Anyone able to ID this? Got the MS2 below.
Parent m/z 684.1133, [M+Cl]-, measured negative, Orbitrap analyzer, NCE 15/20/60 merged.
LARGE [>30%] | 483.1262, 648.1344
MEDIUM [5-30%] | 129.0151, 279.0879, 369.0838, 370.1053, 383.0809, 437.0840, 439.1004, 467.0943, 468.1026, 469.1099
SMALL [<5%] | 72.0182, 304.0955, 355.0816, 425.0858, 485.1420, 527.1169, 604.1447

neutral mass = 649.1443
precursor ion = C31H25ClF2N5O7S-
fragments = 648.1344 C31H24F2N5O7S-; 604.1447 C30H24F2N5O5S-
neutral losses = ClH (hydrogen chloride) to 648.1344
formula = C31H25F2N5O7S
rdbe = 21
groups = carboxylic acid; methoxy; aniline nitrogen; sulfonamide; benzene ring; pyridine; pyrimidine
smiles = COc1ncc(-c2ccc3c(Nc4cc(Oc5cc(F)cc(F)c5)cc(C(=O)O)c4)c(S(=O)(=O)NC4CC4)cnc3c2)c(OC)n1
